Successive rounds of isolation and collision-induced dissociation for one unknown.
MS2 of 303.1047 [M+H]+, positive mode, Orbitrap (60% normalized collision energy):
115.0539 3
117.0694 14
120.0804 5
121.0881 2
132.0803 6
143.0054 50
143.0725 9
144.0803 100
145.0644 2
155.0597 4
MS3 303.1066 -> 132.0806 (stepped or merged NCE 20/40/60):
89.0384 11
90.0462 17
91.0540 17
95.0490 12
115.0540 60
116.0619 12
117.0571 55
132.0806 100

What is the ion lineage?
C17H17ClFN2+ -(C8H7ClFN)-> C9H10N+
Molecular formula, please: C17H16ClFN2. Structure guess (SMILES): Fc1cccc(Cl)c1CNCCc1c[nH]c2ccccc12.
